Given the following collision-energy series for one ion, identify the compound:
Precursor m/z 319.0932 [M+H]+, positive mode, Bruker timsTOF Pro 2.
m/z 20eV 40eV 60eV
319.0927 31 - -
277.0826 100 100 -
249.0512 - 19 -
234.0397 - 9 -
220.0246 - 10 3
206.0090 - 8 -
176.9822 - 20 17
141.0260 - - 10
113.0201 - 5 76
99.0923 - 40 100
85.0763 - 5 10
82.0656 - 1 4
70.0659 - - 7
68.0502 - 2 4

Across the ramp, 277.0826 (C11H15F2N2O2S+) is the base peak at the low end and 99.0923 (C5H11N2+) at the high end.
For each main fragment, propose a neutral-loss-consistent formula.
277.0826 C11H15F2N2O2S+; 249.0512 C9H11F2N2O2S+; 176.9822 C6H3F2O2S+; 113.0201 C6H3F2+; 99.0923 C5H11N2+
What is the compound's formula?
C13H16F2N2O3S
SMILES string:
CC(=O)N1CCCN(S(=O)(=O)c2cc(F)cc(F)c2)CC1
Proper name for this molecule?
1-[4-(3,5-difluorobenzenesulfonyl)-1,4-diazepan-1-yl]ethan-1-one
